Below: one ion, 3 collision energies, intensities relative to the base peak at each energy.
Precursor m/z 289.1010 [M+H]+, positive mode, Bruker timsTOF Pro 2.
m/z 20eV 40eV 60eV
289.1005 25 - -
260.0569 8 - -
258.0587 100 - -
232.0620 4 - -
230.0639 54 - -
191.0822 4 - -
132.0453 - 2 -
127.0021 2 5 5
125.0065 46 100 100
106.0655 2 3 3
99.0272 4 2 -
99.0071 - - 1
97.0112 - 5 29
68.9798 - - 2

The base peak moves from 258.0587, C14H12NO2S+, at the lowest energy to 125.0065, C6H5OS+, at the highest.
{"formula": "C15H16N2O2S", "smiles": "c1(NC(=O)c2sccc2C)ccc(CC(=O)NC)cc1"}
